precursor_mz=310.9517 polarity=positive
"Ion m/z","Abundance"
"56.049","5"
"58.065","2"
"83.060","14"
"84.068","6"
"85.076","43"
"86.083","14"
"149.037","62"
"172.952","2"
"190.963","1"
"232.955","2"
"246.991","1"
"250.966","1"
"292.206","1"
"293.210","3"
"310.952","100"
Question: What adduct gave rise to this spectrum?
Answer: [M+H]+
Question: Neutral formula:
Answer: C8H11BrN2O2S2
Question: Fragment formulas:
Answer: 149.037 C4H9N2O2S+; 86.083 C4H10N2+; 85.076 C4H9N2+; 84.068 C4H8N2+; 83.060 C4H7N2+
Question: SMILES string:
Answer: Brc1ccc(S(=O)(=O)N2CCNCC2)s1
Question: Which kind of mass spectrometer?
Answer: Orbitrap ID-X
Question: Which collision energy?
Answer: NCE 20
